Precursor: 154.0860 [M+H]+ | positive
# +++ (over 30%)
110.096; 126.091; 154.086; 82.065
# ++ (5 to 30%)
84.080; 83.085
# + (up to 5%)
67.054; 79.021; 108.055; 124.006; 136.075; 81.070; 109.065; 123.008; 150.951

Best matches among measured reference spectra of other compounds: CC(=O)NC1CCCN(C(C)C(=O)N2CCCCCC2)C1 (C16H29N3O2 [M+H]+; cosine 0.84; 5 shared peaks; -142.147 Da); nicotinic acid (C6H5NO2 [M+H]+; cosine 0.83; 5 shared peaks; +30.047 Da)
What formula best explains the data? C8H11NO2
Looking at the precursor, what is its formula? C8H12NO2+
Identify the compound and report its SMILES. CCc1c(C(=O)O)ccn1C
Instrument: Orbitrap ID-X
Collision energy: NCE 15%
